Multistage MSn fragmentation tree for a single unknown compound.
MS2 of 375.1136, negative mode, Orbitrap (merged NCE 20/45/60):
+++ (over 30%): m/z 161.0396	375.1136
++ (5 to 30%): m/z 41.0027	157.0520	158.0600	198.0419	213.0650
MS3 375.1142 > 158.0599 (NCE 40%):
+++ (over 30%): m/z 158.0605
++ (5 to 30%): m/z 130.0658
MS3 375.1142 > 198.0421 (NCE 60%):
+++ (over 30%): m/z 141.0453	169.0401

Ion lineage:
C22H16FN2O3- -(C12H8FNO2)-> C10H8NO-
C22H16FN2O3- -(C11H10FO)-> C11H6N2O2-
Question: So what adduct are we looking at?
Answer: [M-H]-
Question: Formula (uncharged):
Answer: C22H17FN2O3
Question: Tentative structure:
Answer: CN(Cc1cc(=O)[nH]c2ccccc12)C(=O)c1ccc(-c2ccc(F)cc2)o1
